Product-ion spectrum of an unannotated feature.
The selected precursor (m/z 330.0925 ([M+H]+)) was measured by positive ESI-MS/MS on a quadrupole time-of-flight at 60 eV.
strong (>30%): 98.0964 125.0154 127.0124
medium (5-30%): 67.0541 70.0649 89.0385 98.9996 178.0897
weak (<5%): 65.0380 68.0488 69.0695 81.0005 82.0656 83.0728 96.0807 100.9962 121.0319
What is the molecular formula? C15H20ClNO3S
Q: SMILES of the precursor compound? C1CC(N(C)C(=O)Cc2cccc(Cl)c2)C(S(C)(=O)=O)C1
